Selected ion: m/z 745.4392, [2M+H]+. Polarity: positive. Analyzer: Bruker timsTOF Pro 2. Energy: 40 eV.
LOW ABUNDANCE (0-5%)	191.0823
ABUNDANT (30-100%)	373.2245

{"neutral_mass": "372.2161", "formula": "C20H28N4O3", "fragments": "373.2245 C20H29N4O3+", "groups": "amide; pyridine; morpholine; pyrrolidine", "smiles": "CC(=O)N1CC2CCCC(NC(=O)c3cncc(N4CCOCC4)c3)C2C1", "name": "N-(2-acetyl-octahydro-1H-isoindol-4-yl)-5-(morpholin-4-yl)pyridine-3-carboxamide"}
